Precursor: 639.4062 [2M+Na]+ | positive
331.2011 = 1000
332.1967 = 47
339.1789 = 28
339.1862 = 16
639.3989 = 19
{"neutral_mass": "308.2100", "formula": "C17H28N2O3", "instrument": "Bruker timsTOF Pro 2", "collision_energy": "20 eV", "ccs": "256.4"}
